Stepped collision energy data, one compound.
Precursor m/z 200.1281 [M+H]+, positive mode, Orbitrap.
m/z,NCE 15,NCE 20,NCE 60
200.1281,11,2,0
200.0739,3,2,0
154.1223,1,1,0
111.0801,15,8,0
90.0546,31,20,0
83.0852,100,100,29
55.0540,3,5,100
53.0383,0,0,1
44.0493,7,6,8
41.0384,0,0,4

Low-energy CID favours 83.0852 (C6H11+), whereas high-energy CID favours 55.0540 (C4H7+).
{"fragments": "111.0801 C7H11O+; 90.0546 C3H8NO2+; 83.0852 C6H11+; 55.0540 C4H7+", "formula": "C10H17NO3", "smiles": "CC(NC(=O)C1CCCCC1)C(=O)O"}
